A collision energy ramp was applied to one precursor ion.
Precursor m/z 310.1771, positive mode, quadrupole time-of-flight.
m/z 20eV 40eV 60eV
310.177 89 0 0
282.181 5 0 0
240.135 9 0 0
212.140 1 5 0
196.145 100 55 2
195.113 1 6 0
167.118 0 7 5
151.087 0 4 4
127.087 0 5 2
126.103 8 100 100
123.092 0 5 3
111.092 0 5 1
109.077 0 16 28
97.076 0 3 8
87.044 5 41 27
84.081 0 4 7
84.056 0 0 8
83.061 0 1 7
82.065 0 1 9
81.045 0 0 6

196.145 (C10H18N3O+) dominates at low energy and 126.103 (C6H12N3+) at high energy.
1. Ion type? [M+H]+
2. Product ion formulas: 196.145 C10H18N3O+; 126.103 C6H12N3+; 109.077 C6H9N2+; 87.044 C4H7O2+
3. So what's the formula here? C15H23N3O4
4. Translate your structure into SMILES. CC(C)c1nc(C2CCCN(C(=O)C3COCCO3)C2)no1
